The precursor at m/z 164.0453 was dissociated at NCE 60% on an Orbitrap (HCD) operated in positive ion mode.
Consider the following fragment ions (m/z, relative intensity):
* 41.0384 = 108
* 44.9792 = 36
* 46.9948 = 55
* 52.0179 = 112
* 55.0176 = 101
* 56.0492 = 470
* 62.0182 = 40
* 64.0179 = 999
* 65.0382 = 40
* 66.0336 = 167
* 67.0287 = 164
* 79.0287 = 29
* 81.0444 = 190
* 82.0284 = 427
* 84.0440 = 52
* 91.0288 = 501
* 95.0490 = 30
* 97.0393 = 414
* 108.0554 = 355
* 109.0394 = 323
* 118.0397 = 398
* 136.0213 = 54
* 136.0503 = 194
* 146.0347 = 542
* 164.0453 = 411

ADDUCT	[M+H]+
NEUTRAL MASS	163.0382
PRECURSOR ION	C7H6N3O2+
FRAGMENTS	146.0347 C7H4N3O+, 136.0503 C6H6N3O+, 118.0397 C6H4N3+
NEUTRAL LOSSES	H2O (water) to 146.0347, CO (carbon monoxide) to 136.0503, CH2O2 (formic acid (or H2O + CO)) to 118.0397
FORMULA	C7H5N3O2
RDBE	7
GROUPS	carboxylic acid, pyrazole, pyrimidine
SMILES	O=C(O)c1cnn2cccnc12
NAME	Pyrazolo[1,5-a]pyrimidine-3-carboxylic acid
